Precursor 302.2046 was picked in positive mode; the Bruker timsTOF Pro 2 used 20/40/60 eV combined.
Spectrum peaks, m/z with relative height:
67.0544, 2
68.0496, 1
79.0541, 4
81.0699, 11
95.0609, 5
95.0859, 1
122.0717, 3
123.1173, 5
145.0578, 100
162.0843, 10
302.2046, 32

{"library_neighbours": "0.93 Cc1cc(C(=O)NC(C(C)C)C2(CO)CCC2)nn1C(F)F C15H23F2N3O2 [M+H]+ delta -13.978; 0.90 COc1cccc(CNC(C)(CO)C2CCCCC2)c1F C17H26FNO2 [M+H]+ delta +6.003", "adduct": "[M+H]+", "formula": "C15H25F2N3O", "smiles": "CC(C)C(NCc1cn(C)nc1C(F)F)C1(CO)CCC1"}
